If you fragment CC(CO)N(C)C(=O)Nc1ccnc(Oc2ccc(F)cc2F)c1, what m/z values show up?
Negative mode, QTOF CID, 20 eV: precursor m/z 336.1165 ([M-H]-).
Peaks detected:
s (> 30 %)	201.047 / 316.110 / 336.116
m (5–30 %)	150.036 / 221.054
w (≤ 5 %)	175.031 / 241.078 / 298.100
